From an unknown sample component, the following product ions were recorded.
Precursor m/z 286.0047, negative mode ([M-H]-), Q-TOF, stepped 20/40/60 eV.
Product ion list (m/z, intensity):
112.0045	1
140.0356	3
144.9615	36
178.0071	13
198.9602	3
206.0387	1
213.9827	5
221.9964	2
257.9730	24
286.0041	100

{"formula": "C12H11Cl2NO3", "smiles": "O=C(NC1(C(=O)O)CCC1)c1cc(Cl)ccc1Cl"}
